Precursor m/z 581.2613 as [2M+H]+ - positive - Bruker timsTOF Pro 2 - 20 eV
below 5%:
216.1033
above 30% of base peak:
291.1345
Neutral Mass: 290.1267
Formula: C15H18N2O4
Fragments: 291.1345 C15H19N2O4+
Groups: carboxylic acid; amide; lactam; benzene ring
Smiles: C(NC(=O)C1CCC(=O)N(C)C1c1ccccc1)C(=O)O
